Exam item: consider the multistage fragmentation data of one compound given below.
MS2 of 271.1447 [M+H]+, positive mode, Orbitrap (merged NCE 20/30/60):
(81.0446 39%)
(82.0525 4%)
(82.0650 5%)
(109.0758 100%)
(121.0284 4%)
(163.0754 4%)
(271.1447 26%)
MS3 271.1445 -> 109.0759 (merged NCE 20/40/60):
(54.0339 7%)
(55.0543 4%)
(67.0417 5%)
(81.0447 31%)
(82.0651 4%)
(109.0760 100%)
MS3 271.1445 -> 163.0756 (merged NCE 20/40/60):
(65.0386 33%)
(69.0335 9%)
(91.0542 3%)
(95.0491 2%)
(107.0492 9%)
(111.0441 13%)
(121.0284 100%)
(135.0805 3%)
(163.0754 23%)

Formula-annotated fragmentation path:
C16H19N2O2+ -(C10H10O2)-> C6H9N2+
C16H19N2O2+ -(C6H8N2)-> C10H11O2+
FORMULA: C16H18N2O2
SMILES: O=C(c1ccc(OCCCc2cnc[nH]2)cc1)C1CC1
NAME: ciproxifan
